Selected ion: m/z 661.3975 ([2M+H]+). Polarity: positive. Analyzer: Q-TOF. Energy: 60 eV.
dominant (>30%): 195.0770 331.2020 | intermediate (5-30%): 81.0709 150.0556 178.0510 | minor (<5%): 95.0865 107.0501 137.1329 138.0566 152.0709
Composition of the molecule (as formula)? C19H26N2O3
Determine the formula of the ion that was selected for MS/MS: C38H53N4O6+
Which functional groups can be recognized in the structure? amide, benzene ring
Tentative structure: NC(=O)COc1ccc(C(=O)NC2CCC3CCCCC3C2)cc1
